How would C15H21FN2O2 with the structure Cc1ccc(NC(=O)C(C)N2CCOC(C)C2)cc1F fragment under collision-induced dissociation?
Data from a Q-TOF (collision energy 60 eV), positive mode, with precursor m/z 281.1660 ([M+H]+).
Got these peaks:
intermediate [5 to 30%] at m/z 70.065 [C4H8N+]	98.097 [C6H12N+]	84.081 [C5H10N+]	80.049 [C5H6N+]	121.076 [C7H9N2+]	113.084 [C6H11NO+]	77.039	149.071	82.065 [C5H8N+]	94.066 [C6H8N+]	100.075 [C5H10NO+]	104.049 [C7H6N+]	98.060 [C5H8NO+].
dominant [over 30%] at m/z 128.108 [C7H14NO+]	78.034 [C5H4N+].
